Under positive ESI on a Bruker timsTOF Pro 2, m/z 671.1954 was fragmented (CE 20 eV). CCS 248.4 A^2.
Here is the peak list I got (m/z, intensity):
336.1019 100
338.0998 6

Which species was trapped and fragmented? [2M+H]+
Exact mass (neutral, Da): 335.0940
Elemental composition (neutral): C15H17N3O4S
